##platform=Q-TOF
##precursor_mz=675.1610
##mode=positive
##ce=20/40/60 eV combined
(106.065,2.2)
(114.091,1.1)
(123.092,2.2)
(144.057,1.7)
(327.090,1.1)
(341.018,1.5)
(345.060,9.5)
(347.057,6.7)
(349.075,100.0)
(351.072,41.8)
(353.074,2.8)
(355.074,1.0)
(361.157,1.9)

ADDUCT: [2M+Na]+
NEUTRAL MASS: 326.0856
FORMULA: C15H19ClN2O2S
FRAGMENTS: 349.075 C15H19ClN2NaO2S+
GROUPS: amide; lactam; piperidine; thiophene; aryl chloride
SMILES: CC(C(=O)N1CCCC2(CNC(=O)C2)C1)c1ccc(Cl)s1
NAME: 7-[2-(5-chlorothiophen-2-yl)propanoyl]-2,7-diazaspiro[4.5]decan-3-one
